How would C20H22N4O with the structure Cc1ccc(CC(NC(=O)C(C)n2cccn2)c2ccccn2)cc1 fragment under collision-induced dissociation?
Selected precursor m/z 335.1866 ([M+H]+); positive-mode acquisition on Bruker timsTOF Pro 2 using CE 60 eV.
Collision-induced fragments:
+++ [>30%]: 181.0890 [C13H11N+]; 180.0814 [C13H10N+] | ++ [5-30%]: 196.1128 [C14H14N+]; 194.0970 [C14H12N+]; 119.0608 [C7H7N2+]; 107.0611 [C6H7N2+]; 95.0611 [C5H7N2+]; 78.0347 [C5H4N+]
Collision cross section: 174.1
